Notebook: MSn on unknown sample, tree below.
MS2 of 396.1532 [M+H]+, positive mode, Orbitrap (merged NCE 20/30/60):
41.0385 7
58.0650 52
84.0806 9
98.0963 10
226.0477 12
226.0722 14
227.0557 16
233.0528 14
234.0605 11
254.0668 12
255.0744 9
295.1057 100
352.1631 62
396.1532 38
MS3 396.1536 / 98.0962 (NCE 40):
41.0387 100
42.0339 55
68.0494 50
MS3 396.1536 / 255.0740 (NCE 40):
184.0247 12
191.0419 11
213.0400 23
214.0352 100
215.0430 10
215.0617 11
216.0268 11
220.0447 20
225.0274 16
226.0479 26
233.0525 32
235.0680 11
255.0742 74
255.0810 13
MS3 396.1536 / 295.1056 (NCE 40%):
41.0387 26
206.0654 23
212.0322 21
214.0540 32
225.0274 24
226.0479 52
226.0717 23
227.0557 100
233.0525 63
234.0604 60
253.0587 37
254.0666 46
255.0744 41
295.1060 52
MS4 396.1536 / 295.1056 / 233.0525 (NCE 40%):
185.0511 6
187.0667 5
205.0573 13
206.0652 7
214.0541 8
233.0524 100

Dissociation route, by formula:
C19H21F3N3O3+, minus C13H9F3N2O3 gives C6H12N+
C19H21F3N3O3+, minus C7H11NO2 gives C12H10F3N2O+
C19H21F3N3O3+, minus C4H7NO2 gives C15H14F3N2O+, minus C3H7F gives C12H7F2N2O+
Q: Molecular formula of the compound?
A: C19H20F3N3O3
Q: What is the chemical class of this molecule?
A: Quinolines and derivatives / Quinoline carboxylic acids
Q: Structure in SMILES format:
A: C1C(C)NC(C)CN1c1c(F)c(F)c2c(=O)c(C(=O)O)cn(C3CC3)c2c1F
Q: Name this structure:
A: Orbifloxacin
